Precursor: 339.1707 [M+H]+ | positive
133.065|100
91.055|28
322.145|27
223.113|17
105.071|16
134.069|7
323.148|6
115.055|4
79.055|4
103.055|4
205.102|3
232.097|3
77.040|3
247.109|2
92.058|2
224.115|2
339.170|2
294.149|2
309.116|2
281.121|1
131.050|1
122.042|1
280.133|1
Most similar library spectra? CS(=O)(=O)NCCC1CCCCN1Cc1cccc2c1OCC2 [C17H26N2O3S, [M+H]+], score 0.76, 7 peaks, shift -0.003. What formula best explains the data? C20H22N2O3. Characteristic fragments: 91.055 = benzyl/tropylium; 77.040 = phenyl. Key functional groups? amide, benzene ring. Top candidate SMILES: NC(=O)CCN(Cc1ccccc1)C(=O)C1OCCc2ccccc21. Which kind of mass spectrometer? Bruker timsTOF Pro 2. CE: stepped 20/40/60 eV. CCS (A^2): 259.9.
